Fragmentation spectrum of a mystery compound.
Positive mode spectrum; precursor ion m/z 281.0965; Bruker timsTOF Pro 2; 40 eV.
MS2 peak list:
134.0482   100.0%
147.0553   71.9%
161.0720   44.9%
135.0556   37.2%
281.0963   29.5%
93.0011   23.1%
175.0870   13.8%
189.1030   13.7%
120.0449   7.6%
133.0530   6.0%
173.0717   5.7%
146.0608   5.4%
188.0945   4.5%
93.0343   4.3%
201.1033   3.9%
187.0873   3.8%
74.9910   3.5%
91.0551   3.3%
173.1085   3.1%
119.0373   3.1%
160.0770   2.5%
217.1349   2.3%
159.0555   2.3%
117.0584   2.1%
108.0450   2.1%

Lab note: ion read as [M+H]+, so M = 281.0965 - 1.0073 = 280.0892 Da.
Candidate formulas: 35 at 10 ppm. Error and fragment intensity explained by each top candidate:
C11H10F2N6O +2.9 ppm, 98%
C13H16N2O3S +3.8 ppm, 100%
C7H17N6O2PS +7.5 ppm, 100%
Fragment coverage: C13H16N2O3S equals C7H17N6O2PS. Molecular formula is C13H16N2O3S (+3.8 ppm, RDBE 7).
Taking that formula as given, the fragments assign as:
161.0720 C9H9N2O+, loss of C4H8O2S
147.0553 C8H7N2O+, loss of C5H10O2S
135.0556 C7H7N2O+, loss of C6H10O2S
134.0482 C7H6N2O+, loss of C6H11O2S
93.0011 C2H5O2S+, loss of C11H12N2O
This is 4-(1,3-benzoxazol-2-yl)-6-methyl-1lambda6,4-thiazepane-1,1-dione (C13H16N2O3S): CC1CN(c2nc3ccccc3o2)CCS(=O)(=O)C1
